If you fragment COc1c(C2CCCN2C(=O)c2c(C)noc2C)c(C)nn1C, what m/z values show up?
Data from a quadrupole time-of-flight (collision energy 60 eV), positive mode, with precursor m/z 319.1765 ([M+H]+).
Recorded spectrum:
> (70.065,38) (C4H8N+)
> (77.038,36)
> (80.049,32) (C5H6N+)
> (82.029,999) (C4H4NO+)
> (84.044,37) (C4H6NO+)
> (94.066,42)
> (106.065,65) (C7H8N+)
> (111.055,94) (C5H7N2O+)
> (112.063,94) (C5H8N2O+)
> (121.076,30) (C7H9N2+)
> (123.055,39) (C6H7N2O+)
> (124.040,171) (C6H6NO2+)
> (125.070,30) (C6H9N2O+)
> (127.086,72) (C6H11N2O+)
> (149.071,200) (C8H9N2O+)
> (163.087,54) (C9H11N2O+)
CCS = 176.8
